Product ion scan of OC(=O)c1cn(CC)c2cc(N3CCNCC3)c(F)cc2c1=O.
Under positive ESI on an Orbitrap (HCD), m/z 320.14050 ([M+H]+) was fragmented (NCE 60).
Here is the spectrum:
dominant [> 30 %] at m/z 203.06172 [C11H8FN2O+], 205.07732 [C11H10FN2O+], 233.10882 [C13H14FN2O+].
intermediate [5–30 %] at m/z 44.04944 [C2H6N+], 56.04935 [C3H6N+], 70.06496 [C4H8N+], 164.05062 [C9H7FNO+], 176.07453 [C10H9FN2+], 185.07101 [C11H9N2O+], 187.06675 [C11H8FN2+], 191.06140 [C10H8FN2O+], 204.06952 [C11H9FN2O+], 206.08502 [C11H11FN2O+], 215.09805 [C13H12FN2+], 218.08536 [C12H11FN2O+], 219.09316 [C12H12FN2O+], 226.09801 [C13H12N3O+], 231.05664 [C12H8FN2O2+].
minor [≤ 5 %] at m/z 190.06670 [C11H9FNO+], 213.10245 [C13H13N2O+].
